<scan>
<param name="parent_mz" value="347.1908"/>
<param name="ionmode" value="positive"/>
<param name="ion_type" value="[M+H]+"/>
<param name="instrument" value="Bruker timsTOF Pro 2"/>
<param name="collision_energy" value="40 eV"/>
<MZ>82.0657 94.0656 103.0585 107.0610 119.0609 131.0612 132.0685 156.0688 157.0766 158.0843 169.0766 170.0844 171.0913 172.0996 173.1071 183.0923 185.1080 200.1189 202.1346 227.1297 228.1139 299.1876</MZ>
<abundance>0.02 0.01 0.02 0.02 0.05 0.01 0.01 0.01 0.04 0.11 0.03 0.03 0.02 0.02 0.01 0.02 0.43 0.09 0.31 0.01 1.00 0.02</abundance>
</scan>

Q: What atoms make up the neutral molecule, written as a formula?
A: C18H26N4OS
Q: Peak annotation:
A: 228.1139 C13H14N3O+, 202.1346 C12H16N3+, 185.1080 C12H13N2+
Q: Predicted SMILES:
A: c1(C2CCN(C(=O)NC(CC)CSC)CC2)nc2ccccc2[nH]1
